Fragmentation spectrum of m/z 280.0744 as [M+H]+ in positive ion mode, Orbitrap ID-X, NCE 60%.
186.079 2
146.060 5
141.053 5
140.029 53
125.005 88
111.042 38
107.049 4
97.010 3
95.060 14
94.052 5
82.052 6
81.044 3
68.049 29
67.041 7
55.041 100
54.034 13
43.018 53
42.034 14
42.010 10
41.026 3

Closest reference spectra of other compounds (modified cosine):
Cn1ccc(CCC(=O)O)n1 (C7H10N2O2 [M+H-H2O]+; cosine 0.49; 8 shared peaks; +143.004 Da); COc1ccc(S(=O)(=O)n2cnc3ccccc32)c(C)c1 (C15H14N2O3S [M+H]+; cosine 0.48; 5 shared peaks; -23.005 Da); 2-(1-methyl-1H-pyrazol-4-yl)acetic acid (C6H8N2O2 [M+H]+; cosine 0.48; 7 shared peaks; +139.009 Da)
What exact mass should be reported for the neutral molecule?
279.0678
Anyone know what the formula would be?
C12H13N3O3S
For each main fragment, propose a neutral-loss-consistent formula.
141.053 C5H7N3O2+; 125.005 C6H5OS+; 111.042 C4H5N3O+; 107.049 C7H7O+; 95.060 C5H7N2+; 94.052 C5H6N2+; 82.052 C4H6N2+; 81.044 C4H5N2+
Molecular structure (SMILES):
c1cc(SC)ccc1OCc1ncc([N+](=O)[O-])n1C
Which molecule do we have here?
Fexinidazole
